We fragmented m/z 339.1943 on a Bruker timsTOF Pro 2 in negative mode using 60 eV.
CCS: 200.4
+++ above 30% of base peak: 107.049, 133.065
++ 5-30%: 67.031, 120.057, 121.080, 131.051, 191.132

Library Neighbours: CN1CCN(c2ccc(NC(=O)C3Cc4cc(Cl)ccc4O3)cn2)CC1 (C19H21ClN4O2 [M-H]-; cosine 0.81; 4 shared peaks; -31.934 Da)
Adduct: [M-H]-
Neutral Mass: 340.2012
Candidate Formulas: C15H33FN2OS2 (-0.8 ppm), C18H24N6O (+1.2 ppm), C15H30F2N2O2S (+5.8 ppm), C11H29N6O4P (+8.2 ppm), C18H29FN2OS (+9.2 ppm); 34 CHNOPSFCl formulas within 10 ppm
Formula: C18H24N6O
Fragments: 120.057 C6H6N3-, 67.031 C3H3N2-
Name: 1-(cyclopropylmethyl)-N-[6-(4-methylpiperazin-1-yl)pyridin-3-yl]-1H-pyrazole-4-carboxamide
Smiles: CN1CCN(c2ccc(NC(=O)c3cnn(CC4CC4)c3)cn2)CC1
